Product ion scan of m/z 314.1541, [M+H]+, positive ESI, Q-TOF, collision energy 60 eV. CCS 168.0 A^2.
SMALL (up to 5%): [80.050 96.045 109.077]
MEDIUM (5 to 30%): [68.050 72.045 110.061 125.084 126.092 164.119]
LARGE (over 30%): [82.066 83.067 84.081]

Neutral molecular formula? C14H23N3O3S. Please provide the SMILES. Cc1nccn1C1CCCN(C(=O)CS(=O)(=O)C(C)C)C1. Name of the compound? 1-[3-(2-methyl-1H-imidazol-1-yl)piperidin-1-yl]-2-(propane-2-sulfonyl)ethan-1-one.
